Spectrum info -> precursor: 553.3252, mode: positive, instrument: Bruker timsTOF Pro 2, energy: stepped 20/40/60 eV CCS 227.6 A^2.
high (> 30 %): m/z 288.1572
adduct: [2M+Na]+
formula: C15H23NO3
